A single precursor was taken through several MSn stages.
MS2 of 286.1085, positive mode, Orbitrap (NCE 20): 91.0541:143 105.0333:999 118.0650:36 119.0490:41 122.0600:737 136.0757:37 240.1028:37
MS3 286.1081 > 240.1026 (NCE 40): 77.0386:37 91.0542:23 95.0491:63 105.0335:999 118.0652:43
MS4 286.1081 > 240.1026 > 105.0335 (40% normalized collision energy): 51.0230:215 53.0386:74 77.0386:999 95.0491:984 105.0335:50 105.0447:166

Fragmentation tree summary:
C16H16NO4+ -(CH2O2)-> C15H14NO2+ -(C8H9NO)-> C7H5O+
Q: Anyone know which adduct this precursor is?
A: [M+H]+
Q: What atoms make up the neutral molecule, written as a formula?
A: C16H15NO4
Q: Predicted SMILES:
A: O=C(NC(c1ccccc1)C(O)C(=O)O)c1ccccc1
Q: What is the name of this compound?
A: N-Benzoyl-(2R,3S)-3-phenylisoserine
